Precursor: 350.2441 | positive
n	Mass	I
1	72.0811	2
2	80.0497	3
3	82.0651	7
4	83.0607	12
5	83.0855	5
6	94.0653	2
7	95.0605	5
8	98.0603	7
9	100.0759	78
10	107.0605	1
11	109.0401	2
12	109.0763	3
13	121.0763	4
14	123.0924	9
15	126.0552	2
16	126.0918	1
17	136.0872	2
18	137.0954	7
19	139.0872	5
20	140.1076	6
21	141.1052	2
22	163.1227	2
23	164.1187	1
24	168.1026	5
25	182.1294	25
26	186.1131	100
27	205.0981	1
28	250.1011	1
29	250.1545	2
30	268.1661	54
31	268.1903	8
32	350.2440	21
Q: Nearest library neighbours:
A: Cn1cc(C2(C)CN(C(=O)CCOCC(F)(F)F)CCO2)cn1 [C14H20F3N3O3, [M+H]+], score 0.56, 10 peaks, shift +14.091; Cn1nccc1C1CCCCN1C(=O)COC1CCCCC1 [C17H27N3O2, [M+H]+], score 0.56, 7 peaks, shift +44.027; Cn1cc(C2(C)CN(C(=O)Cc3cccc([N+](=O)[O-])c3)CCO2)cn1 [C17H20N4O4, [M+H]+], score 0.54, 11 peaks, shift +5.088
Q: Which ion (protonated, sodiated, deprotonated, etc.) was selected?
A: [M+H]+
Q: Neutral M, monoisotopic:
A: 349.2365
Q: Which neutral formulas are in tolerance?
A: C19H31N3O3 (+0.8 ppm), C13H32N7O2P (+3.8 ppm), C15H27N9O (+8.5 ppm); 17 CHNOPSFCl formulas within 10 ppm
Q: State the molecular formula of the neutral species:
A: C19H31N3O3
Q: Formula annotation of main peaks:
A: 268.1903 C15H26NO3+, 268.1661 C13H22N3O3+, 186.1131 C9H16NO3+, 182.1294 C9H16N3O+, 123.0924 C7H11N2+, 100.0759 C5H10NO+, 98.0603 C5H8NO+, 83.0607 C4H7N2+
Q: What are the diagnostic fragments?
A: 100.0759 = methylene-morpholinium
Q: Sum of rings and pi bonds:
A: 6
Q: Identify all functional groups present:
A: amide; morpholine; pyrazole
Q: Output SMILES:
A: CCC(OC1CCCCC1)C(=O)N1CCOC(C)(c2cnn(C)c2)C1
Q: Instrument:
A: Bruker timsTOF Pro 2
Q: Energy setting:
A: stepped 20/40/60 eV
Q: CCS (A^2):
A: 187.9
